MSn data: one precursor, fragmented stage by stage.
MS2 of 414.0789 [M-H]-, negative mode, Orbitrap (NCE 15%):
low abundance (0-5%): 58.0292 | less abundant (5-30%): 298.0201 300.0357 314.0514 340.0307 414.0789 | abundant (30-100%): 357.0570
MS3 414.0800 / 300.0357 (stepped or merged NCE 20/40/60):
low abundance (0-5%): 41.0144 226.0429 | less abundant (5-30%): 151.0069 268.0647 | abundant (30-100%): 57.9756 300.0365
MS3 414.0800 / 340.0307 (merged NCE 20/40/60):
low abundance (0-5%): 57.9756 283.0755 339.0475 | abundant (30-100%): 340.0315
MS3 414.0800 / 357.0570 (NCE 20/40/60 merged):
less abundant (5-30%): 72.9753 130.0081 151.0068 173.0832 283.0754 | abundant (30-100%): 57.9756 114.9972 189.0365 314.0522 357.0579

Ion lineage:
C19H17ClN5O2S-, minus C2H3NO gives C17H14ClN4OS-
1. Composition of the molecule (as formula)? C19H18ClN5O2S
2. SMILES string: S(CC(=O)NC(=O)NC)c1nnc(Cc2ccccc2)n1-c1ccc(Cl)cc1
